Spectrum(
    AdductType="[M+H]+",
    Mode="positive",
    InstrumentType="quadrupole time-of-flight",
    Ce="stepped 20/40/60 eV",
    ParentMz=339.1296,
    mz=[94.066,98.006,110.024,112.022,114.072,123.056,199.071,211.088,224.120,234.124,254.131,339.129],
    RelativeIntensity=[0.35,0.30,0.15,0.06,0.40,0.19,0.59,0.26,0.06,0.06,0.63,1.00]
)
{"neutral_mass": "338.1213", "candidate_formulas": "C13H13F3N8 (+2.4 ppm), C15H19FN4O2S (+3.1 ppm), C10H20ClFN8S (+5.6 ppm), C12H23FN4O2S2 (-6.9 ppm), C10H22N6O3S2 (+8.4 ppm); 69 CHNOPSFCl formulas within 10 ppm", "formula": "C15H19FN4O2S", "fragments": "254.131 C12H17FN3O2+; 211.088 C10H12FN2O2+; 199.071 C9H12FN2S+; 123.056 C6H7N2O+; 114.072 C6H9FN+; 110.024 C5H4NO2+; 98.006 C4H4NS+; 94.066 C6H8N+", "smiles": "Cc1cc(C(=O)N(C)CC2CC(F)CN2Cc2nccs2)no1"}
